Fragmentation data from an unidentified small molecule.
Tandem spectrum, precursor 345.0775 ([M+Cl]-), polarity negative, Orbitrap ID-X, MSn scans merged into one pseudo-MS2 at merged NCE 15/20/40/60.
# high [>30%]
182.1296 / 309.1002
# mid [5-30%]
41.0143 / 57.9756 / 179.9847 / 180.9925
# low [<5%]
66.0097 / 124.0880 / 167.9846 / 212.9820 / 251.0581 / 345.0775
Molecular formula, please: C11H17F3N4OS. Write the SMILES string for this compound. CC1(C)CN(CCNc2nc(C(F)(F)F)ns2)CCO1.
